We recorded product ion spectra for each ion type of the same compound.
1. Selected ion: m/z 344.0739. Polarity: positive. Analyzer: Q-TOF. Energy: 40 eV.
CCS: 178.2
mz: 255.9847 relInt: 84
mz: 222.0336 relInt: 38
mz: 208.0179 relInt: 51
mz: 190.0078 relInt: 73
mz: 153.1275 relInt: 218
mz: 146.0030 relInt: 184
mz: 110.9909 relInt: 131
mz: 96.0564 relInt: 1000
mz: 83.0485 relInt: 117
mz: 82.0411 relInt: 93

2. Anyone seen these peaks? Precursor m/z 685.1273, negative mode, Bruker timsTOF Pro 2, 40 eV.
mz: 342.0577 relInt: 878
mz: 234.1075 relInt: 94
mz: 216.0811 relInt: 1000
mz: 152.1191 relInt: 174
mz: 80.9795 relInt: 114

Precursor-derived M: 343.0666 from 344.0739 as [M+H]+; 343.0673 from 685.1273 as [2M-H]-.
formula: C13H17N3O4S2
fragments: from the [2M-H]- precursor, 216.0811 C8H14N3O2S-; 152.1191 C8H14N3-; 80.9795 C4HS-
name: 5-{[1-(3-methylbutyl)-1H-pyrazol-3-yl]sulfamoyl}thiophene-3-carboxylic acid
smiles: CC(C)CCn1ccc(NS(=O)(=O)c2cc(C(=O)O)cs2)n1
